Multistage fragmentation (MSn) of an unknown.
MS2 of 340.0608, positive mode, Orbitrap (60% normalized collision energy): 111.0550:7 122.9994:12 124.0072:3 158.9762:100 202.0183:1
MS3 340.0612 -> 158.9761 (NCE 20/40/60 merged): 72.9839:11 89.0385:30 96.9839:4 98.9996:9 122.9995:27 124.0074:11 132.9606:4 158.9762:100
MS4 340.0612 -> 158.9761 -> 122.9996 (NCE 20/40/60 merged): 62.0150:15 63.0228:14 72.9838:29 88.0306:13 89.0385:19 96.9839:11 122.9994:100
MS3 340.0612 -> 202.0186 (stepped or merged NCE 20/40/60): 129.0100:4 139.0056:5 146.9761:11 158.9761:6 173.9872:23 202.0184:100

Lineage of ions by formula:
C15H16Cl2N3O2+ -(C8H11N3O2)-> C7H5Cl2+ -(ClH)-> C7H4Cl+
C15H16Cl2N3O2+ -(C6H6N2O2)-> C9H10Cl2N+
Question: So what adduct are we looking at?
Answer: [M+H]+
Question: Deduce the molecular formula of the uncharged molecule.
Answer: C15H15Cl2N3O2
Question: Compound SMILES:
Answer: Clc1ccc(CN(CC)C(=O)c2ccnc(OC)n2)cc1Cl
